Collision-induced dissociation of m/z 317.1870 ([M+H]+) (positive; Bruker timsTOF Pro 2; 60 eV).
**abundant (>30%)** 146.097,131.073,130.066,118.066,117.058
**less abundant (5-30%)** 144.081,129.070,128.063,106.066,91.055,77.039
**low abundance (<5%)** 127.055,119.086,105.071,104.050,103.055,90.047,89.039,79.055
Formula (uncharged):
C18H24N2O3
Annotation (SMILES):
COC(=O)C1CCN(C(=O)CN2c3ccccc3CC2C)CC1
